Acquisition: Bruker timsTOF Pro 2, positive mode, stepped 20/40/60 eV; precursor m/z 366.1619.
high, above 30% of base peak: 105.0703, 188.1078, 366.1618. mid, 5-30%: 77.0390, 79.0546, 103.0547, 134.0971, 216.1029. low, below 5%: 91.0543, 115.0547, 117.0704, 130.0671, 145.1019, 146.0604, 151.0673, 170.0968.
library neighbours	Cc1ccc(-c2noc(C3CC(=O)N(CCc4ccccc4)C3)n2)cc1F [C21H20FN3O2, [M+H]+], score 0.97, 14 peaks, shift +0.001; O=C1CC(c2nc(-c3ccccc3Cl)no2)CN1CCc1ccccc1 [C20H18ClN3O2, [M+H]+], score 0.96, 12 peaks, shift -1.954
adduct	[M+H]+
formula	C21H20FN3O2
groups	lactam; benzene ring; aryl fluoride
smiles	Cc1cc(-c2noc(C3CC(=O)N(CCc4ccccc4)C3)n2)ccc1F
name	4-[3-(4-fluoro-3-methylphenyl)-1,2,4-oxadiazol-5-yl]-1-(2-phenylethyl)pyrrolidin-2-one
